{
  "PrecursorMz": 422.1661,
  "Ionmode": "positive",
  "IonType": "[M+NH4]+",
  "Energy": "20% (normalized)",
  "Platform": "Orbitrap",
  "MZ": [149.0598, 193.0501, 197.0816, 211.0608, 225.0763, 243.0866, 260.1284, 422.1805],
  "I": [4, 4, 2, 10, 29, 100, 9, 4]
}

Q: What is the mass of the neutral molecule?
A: 404.1319
Q: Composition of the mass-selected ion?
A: C17H28NO11+
Q: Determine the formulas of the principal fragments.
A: 243.0866 C11H15O6+, 225.0763 C11H13O5+, 211.0608 C10H11O5+, 193.0501 C10H9O4+, 149.0598 C9H9O2+
Q: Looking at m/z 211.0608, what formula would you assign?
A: C10H11O5+
Q: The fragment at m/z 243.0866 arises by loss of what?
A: C6H13NO5
Q: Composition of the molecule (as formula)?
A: C17H24O11
Q: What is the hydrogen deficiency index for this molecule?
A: 6
Q: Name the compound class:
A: Lipids and lipid-like molecules > Prenol lipids > Terpene glycosides
Q: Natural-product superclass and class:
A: Terpenoids > Monoterpenoids
Q: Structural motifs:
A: carboxylic acid; ester; alcohol; methoxy; glycoside
Q: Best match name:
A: 11-Methylforsythide
Q: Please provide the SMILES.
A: C1CC(C(=O)O)C2C(OC3OC(CO)C(O)C(O)C3O)OC=C(C(=O)OC)C12
Q: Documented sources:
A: Forsythia europaea
